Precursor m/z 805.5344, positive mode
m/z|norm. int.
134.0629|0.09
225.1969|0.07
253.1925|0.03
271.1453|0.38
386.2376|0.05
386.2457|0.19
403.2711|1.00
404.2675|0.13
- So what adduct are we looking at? [2M+H]+
- Provide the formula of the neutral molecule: C22H34N4O3
- Structure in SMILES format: CC1CN(CCC2CCN(C(=O)CNc3ccccc3C(N)=O)CC2)CC(C)O1
- Instrument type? Bruker timsTOF Pro 2
- Which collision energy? stepped 20/40/60 eV
- Collision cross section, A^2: 285.3
